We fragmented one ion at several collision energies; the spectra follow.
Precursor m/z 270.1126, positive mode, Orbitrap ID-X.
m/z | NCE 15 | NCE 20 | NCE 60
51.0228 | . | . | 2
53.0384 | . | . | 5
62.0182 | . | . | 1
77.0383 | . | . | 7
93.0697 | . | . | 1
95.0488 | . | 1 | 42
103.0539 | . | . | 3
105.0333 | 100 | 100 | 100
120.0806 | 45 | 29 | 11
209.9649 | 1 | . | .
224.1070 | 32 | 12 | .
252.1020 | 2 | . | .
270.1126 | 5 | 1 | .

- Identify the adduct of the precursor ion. [M+H]+
- Annotated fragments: 224.1070 C15H14NO+; 120.0806 C8H10N+; 105.0333 C7H5O+
- Which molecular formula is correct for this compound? C16H15NO3
- Enter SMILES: O=C(NC(Cc1ccccc1)C(=O)O)c1ccccc1
- Proper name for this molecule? N-Benzoyl-l-phenylalanine
